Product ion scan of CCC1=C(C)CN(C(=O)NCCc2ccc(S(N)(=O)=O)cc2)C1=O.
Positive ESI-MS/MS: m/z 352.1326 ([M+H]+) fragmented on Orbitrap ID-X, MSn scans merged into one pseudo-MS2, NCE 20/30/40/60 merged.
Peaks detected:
strong (>30%): 96.0443 [C5H6NO+] 126.0912 [C7H12NO+]
medium (5-30%): 55.0542 [C4H7+] 81.0698 [C6H9+] 97.0522 [C5H7NO+] 103.0541 [C8H7+] 109.0647 [C7H9O+] 181.0971 [C9H13N2O2+]
